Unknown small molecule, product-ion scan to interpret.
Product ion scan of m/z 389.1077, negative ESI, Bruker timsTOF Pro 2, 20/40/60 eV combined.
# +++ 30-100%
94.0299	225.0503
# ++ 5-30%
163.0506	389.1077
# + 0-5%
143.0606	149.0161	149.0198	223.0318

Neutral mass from [M-H]-: 389.1077 + 1.0073 = 390.1150 Da.
Candidate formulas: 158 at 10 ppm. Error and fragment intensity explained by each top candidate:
C21H18N4O2S -0.2 ppm, 100%
C13H14N10O5 +0.3 ppm, 100%
C14H18N10S2 -1.9 ppm, 100%
C16H19ClN8S +2.0 ppm, 100%
C18H16F2N4O4 +2.6 ppm, 100%
Fragment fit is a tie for C21H18N4O2S and C13H14N10O5. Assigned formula C21H18N4O2S (-0.2 ppm, RDBE 15).
So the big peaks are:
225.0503 C13H9N2S-, loss of C8H8N2O2
163.0506 C8H7N2O2-, loss of C13H10N2S
94.0299 C5H4NO-, loss of C16H13N3OS
Bond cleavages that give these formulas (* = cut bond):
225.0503 *c1cn(-c2ccccc2)nc1-c1cccs1
163.0506 *C(=O)NCCn1ccccc1=O
94.0299 *n1ccccc1=O
Name: N-[2-(2-oxo-1,2-dihydropyridin-1-yl)ethyl]-1-phenyl-3-(thiophen-2-yl)-1H-pyrazole-4-carboxamide; Formula: C21H18N4O2S; SMILES: C(CNC(=O)c1cn(-c2ccccc2)nc1-c1cccs1)n1ccccc1=O
